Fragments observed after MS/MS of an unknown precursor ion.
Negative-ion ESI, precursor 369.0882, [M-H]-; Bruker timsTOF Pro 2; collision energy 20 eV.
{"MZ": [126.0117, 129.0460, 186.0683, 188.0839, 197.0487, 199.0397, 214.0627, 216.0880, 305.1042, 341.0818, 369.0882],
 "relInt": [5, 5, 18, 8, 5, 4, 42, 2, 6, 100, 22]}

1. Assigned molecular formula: C17H15ClN6O2
2. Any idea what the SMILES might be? CN(CC(=O)Nc1ccccc1Cl)C(=O)c1cccc(-n2cnnn2)c1
